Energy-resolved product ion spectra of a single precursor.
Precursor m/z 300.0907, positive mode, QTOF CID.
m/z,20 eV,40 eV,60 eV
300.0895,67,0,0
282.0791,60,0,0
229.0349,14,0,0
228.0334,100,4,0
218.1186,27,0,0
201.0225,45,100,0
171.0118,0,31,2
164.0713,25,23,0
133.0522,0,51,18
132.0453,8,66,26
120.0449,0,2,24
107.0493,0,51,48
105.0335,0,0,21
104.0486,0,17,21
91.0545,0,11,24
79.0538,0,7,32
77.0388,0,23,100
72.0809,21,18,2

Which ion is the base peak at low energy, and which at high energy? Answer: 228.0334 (C9H10NO4S+) and 77.0388 (C6H5+), respectively.
The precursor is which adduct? [M+H]+
Exercise: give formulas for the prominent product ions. 282.0791 C13H16NO4S+, 228.0334 C9H10NO4S+, 201.0225 C8H9O4S+, 171.0118 C7H7O3S+, 107.0493 C7H7O+, 105.0335 C7H5O+, 91.0545 C7H7+, 79.0538 C6H7+
Provide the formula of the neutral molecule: C13H17NO5S
Give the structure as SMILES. C=CC(C)NS(=O)(=O)c1ccc(OC)c(CC(=O)O)c1
